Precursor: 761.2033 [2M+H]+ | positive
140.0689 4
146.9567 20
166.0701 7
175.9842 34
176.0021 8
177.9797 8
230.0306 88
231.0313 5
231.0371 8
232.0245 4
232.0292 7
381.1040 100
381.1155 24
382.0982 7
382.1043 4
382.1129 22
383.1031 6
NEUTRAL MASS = 380.0977
FORMULA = C16H20N4O3S2
SMILES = O=c1cc(N2CCC2)cnn1C1CCCN(S(=O)(=O)c2cccs2)C1
NAME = 5-(azetidin-1-yl)-2-[1-(thiophene-2-sulfonyl)piperidin-3-yl]-2,3-dihydropyridazin-3-one
INSTRUMENT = Bruker timsTOF Pro 2
COLLISION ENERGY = 60 eV
CCS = 253.1
